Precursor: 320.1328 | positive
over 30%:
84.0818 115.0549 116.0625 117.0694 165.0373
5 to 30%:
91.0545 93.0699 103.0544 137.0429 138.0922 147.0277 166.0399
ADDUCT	[M+H]+
CANDIDATE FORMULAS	C17H21NO3S (+4.1 ppm), C12H22ClN5OS (+6.8 ppm), C10H18FN7O2S (+8.9 ppm); 39 CHNOPSFCl formulas within 10 ppm
FORMULA	C17H21NO3S
PRECURSOR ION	C17H22NO3S+
SMILES	O=C(CCS(=O)(=O)c1ccc2c(c1)CCC2)N1CC2CC2C1
INSTRUMENT	Bruker timsTOF Pro 2
COLLISION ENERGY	60 eV
